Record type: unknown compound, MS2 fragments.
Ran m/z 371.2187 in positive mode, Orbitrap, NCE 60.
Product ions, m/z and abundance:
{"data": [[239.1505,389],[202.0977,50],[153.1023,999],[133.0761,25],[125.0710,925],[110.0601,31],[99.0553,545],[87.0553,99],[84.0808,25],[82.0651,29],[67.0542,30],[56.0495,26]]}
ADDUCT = [M+H]+
NEUTRAL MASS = 370.2117
DIAGNOSTIC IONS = 84.0808 = tetrahydropyridinium (piperidine type)
FORMULA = C19H26N6O2
RDBE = 10
GROUPS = urea; benzene ring; piperidine; imidazole
SMILES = c12ccccc1n(CCNC(=O)N1CCC(N3CCNC3=O)CC1)c(C)n2
